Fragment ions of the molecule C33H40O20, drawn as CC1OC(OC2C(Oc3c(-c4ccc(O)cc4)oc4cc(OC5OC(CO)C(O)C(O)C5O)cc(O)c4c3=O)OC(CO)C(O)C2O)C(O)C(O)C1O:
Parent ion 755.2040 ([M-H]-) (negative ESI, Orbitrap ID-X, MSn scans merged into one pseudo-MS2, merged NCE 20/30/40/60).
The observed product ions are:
283.023 100
255.029 68
284.031 40
227.034 17
285.039 13
446.084 11
593.150 8
183.045 6
117.035 4
185.024 4
151.004 3
107.014 3
211.039 3
63.024 3
65.003 3
